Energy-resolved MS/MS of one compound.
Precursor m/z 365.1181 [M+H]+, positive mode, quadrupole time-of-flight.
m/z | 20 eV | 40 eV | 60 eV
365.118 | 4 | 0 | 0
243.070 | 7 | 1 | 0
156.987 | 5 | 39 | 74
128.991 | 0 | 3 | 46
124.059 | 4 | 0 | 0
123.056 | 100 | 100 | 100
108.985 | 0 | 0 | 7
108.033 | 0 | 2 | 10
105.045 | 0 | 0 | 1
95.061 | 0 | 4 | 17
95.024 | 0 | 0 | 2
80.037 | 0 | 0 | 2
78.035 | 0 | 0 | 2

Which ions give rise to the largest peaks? 128.991 C6H3ClF+
Formula: C17H18ClFN4O2
Structure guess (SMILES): CCc1[nH]ncc1C(=O)N1CCN(C(=O)c2ccc(F)cc2Cl)CC1
